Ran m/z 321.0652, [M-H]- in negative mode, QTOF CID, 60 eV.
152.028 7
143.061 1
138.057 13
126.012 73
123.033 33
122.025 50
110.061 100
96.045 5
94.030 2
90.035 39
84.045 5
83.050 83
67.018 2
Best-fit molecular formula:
C15H15ClN2O4
In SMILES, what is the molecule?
O=C1C(NC(=O)C2(C(=O)O)CC2)CCN1c1ccccc1Cl
